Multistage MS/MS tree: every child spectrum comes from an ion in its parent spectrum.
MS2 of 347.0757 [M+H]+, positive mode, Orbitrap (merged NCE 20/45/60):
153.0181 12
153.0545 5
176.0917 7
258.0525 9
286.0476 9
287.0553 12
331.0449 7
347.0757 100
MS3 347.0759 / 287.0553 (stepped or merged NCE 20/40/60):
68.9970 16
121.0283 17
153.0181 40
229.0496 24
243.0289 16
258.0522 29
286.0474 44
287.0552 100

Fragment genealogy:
C17H15O8+, minus C2H4O2 gives C15H11O6+
1. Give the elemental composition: C17H14O8
2. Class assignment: Phenylpropanoids and polyketides / Flavonoids
3. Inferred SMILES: COc1cc(-c2oc3cc(O)cc(O)c3c(=O)c2O)cc(OC)c1O
4. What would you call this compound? Syringetin
